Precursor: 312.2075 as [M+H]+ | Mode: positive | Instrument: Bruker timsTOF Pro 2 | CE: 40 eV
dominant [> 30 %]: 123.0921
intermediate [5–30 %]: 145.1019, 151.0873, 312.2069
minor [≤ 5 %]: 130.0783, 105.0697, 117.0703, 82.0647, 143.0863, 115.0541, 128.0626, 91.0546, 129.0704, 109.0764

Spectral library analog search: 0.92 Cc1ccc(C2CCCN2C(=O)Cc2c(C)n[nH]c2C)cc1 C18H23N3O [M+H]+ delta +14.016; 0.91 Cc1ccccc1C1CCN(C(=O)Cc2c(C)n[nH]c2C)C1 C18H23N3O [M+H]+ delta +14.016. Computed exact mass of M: 311.1998. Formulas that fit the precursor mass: C11H27ClFN7 (+0.6 ppm), C19H25N3O (+1.5 ppm), C16H26FN3O2 (-2.2 ppm), C11H29N5O3S (+3.6 ppm); 16 CHNOPSFCl formulas within 10 ppm. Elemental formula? C19H25N3O. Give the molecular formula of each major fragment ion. 151.0873 C8H11N2O+; 145.1019 C11H13+; 130.0783 C10H10+; 123.0921 C7H11N2+; 105.0697 C8H9+. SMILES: Cc1ccccc1C1CCCN1C(=O)Cc1c(C)nn(C)c1C.
